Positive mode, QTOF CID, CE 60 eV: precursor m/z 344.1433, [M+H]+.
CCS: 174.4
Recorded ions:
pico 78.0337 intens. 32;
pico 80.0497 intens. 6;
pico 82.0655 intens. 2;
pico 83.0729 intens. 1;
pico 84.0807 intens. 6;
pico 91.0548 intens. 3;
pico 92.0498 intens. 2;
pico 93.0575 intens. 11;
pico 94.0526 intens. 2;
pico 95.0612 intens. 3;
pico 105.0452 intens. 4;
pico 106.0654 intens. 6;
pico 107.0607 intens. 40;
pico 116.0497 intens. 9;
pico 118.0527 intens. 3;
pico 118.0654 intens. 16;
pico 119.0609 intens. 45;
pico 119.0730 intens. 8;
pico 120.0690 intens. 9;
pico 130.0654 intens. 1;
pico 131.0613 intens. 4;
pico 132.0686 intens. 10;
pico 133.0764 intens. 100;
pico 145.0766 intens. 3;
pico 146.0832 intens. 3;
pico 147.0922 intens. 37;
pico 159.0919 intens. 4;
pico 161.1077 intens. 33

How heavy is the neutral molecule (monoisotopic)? 343.1354. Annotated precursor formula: C18H22N3O2S+. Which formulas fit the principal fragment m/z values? 161.1077 C10H13N2+; 147.0922 C9H11N2+; 133.0764 C8H9N2+; 119.0609 C7H7N2+; 107.0607 C6H7N2+. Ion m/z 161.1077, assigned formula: C10H13N2+. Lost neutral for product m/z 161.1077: C8H9NO2S. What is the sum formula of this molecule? C18H21N3O2S. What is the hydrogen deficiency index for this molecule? 10. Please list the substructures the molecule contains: aniline nitrogen, sulfonamide, benzene ring, pyridine, piperidine. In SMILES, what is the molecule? C1CCN(c2ccccn2)CC1S(=O)(=O)N1CCc2ccccc21. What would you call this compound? 1-{[1-(pyridin-2-yl)piperidin-3-yl]sulfonyl}-2,3-dihydro-1H-indole.
